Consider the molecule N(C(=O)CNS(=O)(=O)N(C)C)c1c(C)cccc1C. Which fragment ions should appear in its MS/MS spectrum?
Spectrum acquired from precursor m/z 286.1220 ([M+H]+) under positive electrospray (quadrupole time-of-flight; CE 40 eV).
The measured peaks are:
(77.040,5) C6H5+
(79.055,7)
(103.055,9) C8H7+
(105.071,61) C8H9+
(106.070,8)
(108.013,9) C2H6NO2S+
(117.059,8) C8H7N+
(120.082,100) C8H10N+
(122.097,17) C8H12N+
(132.082,17) C9H10N+
(133.077,30) C8H9N2+
(148.077,20) C9H10NO+
(149.108,5) C9H13N2+
(161.071,5) C9H9N2O+
(162.080,39) C9H10N2O+
(166.033,4)
CCS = 163.5
